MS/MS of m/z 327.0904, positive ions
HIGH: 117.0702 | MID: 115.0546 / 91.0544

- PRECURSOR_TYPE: [M+H]+
- what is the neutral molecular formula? C16H14N4O2S
- Structurally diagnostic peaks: 91.0544 = benzyl/tropylium
- Double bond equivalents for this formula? 12
- Structure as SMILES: O=C(Cc1csc(-c2nnc[nH]2)n1)OCC=Cc1ccccc1
- Name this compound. 3-phenylprop-2-en-1-yl 2-[2-(4H-1,2,4-triazol-3-yl)-1,3-thiazol-4-yl]acetate
- MS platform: Bruker timsTOF Pro 2
- Collision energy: 20/40/60 eV combined
- CCS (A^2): 263.5
